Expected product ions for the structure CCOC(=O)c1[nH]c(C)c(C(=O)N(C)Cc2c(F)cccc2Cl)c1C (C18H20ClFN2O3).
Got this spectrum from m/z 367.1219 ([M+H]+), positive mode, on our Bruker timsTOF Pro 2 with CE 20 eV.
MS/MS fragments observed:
143.0064 34%
148.0405 4%
194.0821 9%
310.1010 3%
321.0805 100%
367.1221 77%
Ion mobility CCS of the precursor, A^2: 184.4
